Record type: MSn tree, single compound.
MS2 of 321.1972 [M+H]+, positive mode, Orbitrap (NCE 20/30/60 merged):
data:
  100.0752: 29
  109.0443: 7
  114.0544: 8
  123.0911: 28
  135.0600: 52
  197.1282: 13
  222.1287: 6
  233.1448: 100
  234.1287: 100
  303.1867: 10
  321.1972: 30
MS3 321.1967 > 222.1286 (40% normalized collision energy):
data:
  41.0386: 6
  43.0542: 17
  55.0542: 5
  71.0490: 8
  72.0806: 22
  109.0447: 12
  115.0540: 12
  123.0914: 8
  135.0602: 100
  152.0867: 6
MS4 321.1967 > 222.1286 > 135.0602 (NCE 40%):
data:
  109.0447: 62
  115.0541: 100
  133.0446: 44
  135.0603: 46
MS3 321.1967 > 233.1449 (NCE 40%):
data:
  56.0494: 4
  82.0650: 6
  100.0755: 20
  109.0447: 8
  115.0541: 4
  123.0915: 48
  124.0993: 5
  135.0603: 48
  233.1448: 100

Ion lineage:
C18H26FN2O2+ -(C5H9NO)-> C13H17FNO+ -(C4H9NO)-> C9H8F+
C18H26FN2O2+ -(C4H8O2)-> C14H18FN2+
formula	C18H25FN2O2
smiles	CC(C)C(=O)NCC(Cc1cccc(F)c1)N1CCCCC1=O
